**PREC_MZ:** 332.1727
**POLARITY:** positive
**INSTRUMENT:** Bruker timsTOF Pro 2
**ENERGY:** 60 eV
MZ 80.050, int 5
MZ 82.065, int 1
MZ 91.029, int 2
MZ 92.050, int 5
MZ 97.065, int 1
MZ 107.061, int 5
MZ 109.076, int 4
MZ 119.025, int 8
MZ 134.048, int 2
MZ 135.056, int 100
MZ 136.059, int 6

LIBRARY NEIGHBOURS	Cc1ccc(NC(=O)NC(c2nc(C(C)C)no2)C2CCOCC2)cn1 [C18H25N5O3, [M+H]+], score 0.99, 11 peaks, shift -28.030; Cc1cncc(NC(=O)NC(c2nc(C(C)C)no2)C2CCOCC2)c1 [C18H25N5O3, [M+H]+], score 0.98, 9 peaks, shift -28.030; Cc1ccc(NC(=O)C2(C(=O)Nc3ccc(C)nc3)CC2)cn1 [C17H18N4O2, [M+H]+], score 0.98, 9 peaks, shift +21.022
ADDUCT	[M+H]+
FORMULA	C16H21N5O3
SMILES	Cc1ccc(NC(=O)NC(c2nc(C)no2)C2CCOCC2)cn1
